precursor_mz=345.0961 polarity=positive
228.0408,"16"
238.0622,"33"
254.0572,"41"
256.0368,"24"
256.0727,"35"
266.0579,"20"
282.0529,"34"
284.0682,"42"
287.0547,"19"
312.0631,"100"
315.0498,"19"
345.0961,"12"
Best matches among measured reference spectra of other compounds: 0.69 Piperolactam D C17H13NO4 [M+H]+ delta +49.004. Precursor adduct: [M+H]+. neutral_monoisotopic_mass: 344.0896. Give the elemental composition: C18H16O7. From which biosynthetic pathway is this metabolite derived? Polyketides / Polycyclic aromatic polyketides / Anthraquinones and anthrones. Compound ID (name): Obtusin. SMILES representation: COc1cc2c(c(O)c1OC)C(=O)c1c(cc(C)c(O)c1OC)C2=O. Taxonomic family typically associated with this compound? Fabaceae. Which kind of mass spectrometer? Orbitrap ID-X. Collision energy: NCE 45%.
